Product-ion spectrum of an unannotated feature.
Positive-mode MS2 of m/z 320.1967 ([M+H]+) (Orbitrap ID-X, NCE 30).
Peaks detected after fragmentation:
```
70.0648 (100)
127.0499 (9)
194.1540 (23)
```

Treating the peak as [M+H]+ leaves a neutral of 320.1967 - 1.0073 = 319.1894 Da.
9 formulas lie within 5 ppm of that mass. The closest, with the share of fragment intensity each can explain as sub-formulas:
C17H25N3O3 -0.5 ppm, 100%
C12H26ClN7O +2.2 ppm, 100%
C11H26N7O2P +2.7 ppm, 100%
C14H26FN3O4 -4.1 ppm, 100%
C10H22FN9O2 +4.3 ppm, 100%
Fragment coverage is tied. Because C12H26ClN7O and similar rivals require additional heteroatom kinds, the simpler C17H25N3O3 is chosen (-0.5 ppm; RDBE 7).
Working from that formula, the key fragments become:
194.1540 C12H20NO+, loss of C5H6N2O2
127.0499 C5H7N2O2+, loss of C12H19NO
70.0648 C4H8N+, loss of C13H18N2O3; pyrrolinium (proline/pyrrolidine immonium)
Annotated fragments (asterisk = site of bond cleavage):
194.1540 *C1CCN(C(=O)CCC2CCCC2)C1
127.0499 *Oc1nccnc1OC
70.0648 *C1CCN(*)C1
The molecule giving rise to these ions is COc1nccnc1OC1CCN(C(=O)CCC2CCCC2)C1 (C17H25N3O3).
